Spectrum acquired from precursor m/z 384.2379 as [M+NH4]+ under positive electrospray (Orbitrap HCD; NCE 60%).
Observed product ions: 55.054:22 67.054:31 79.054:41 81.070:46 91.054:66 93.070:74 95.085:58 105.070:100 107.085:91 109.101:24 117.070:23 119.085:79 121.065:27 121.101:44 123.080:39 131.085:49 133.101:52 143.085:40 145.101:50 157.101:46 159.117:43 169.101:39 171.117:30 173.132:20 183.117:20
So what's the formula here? C20H30O6. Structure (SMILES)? CC1CCC2(C)C(CC(O)C(O)C23CO3)C1(C)CCC1=CC(O)OC1=O. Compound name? challenge-230.
